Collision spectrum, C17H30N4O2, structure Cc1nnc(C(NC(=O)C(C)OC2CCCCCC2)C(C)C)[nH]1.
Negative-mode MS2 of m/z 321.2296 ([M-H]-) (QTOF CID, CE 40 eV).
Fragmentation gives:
Abundant: [88.040 136.087 184.134]
Less abundant: [111.081 113.096 153.113 321.231]
Low abundance: [70.030 82.041 95.049 122.072]
Collision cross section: 184.8
